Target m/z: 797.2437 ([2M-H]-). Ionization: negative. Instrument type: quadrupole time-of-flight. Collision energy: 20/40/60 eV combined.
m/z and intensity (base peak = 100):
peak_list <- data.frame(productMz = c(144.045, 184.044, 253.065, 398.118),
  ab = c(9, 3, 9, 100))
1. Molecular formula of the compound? C20H21N3O4S
2. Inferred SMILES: CC(NC(=O)c1cc(O)nc2ccccc12)c1ccc(S(=O)(=O)N(C)C)cc1
